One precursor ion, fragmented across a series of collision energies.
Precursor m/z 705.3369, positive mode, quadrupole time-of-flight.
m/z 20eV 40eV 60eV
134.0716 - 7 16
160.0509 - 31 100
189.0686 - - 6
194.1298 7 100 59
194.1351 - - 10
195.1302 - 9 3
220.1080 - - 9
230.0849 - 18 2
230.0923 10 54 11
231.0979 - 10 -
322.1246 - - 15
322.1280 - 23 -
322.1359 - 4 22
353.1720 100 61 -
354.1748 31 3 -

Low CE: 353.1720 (C18H21N6O2+) most intense. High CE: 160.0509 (C8H6N3O+) most intense.
- Determine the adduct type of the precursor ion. [2M+H]+
- Deduce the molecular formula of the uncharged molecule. C18H20N6O2
- What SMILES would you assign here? C1(c2ccnn2C)C(C(=O)Nc2nc3ccccc3[nH]2)CCC(=O)N1C
- Library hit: (2S,3S)-N-(1H-1,3-benzodiazol-2-yl)-1-methyl-2-(1-methyl-1H-pyrazol-5-yl)-6-oxopiperidine-3-carboxamide
